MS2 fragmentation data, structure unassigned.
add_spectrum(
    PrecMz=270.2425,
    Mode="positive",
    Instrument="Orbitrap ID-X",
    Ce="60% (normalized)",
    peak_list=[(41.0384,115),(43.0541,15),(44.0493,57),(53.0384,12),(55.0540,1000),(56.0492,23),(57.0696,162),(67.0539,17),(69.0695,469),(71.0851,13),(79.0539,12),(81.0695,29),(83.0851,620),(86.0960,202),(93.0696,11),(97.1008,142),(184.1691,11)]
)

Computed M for [M+H]+: 270.2425 - 1.0073 = 269.2352
Only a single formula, C16H31NO2, lies within 5 ppm of the measured mass (-0.9 ppm, RDBE 2).
Going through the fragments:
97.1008 C7H13+, loss of C9H19NO2
86.0960 C5H12N+, loss of C11H20O2
83.0851 C6H11+, loss of C10H21NO2
69.0695 C5H9+, loss of C11H23NO2
57.0696 C4H9+, loss of C12H23NO2; butyl cation
55.0540 C4H7+, loss of C12H25NO2
44.0493 C2H6N+, loss of C14H26O2
41.0384 C3H5+, loss of C13H27NO2
Proposed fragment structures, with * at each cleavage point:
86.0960 *NCC(*)(C)CC
57.0696 *CCCC
55.0540 *CCCC
These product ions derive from CCCCC1CCC(C(=O)NCC(C)(O)CC)CC1, molecular formula C16H31NO2.
